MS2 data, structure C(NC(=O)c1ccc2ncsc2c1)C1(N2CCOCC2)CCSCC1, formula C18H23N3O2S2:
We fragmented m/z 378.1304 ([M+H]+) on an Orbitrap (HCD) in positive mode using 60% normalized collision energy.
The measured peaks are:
**30-100%** 162.0006
**5-30%** 79.0538	88.0753	113.0416
**0-5%** 70.0648
